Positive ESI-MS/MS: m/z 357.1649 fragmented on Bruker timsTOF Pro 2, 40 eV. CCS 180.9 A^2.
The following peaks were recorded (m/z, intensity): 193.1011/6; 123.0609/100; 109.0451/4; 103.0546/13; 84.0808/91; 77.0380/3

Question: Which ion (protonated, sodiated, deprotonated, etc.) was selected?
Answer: [M+H]+
Question: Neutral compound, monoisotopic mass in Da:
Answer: 356.1570
Question: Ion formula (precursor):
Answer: C17H26FN2O3S+
Question: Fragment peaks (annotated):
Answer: 123.0609 C8H8F+, 103.0546 C8H7+, 84.0808 C5H10N+
Question: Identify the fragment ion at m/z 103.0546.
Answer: C8H7+
Question: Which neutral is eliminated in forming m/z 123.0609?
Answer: C9H18N2O3S
Question: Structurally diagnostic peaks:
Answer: 109.0451 = fluorobenzyl; 84.0808 = tetrahydropyridinium (piperidine type); 77.0380 = phenyl
Question: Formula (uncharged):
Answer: C17H25FN2O3S
Question: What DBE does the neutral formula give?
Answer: 6
Question: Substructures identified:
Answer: amide; sulfonamide; benzene ring; piperidine; aryl fluoride
Question: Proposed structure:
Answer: CC(CC(=O)N1CCC(N(C)S(C)(=O)=O)CC1)c1ccc(F)cc1
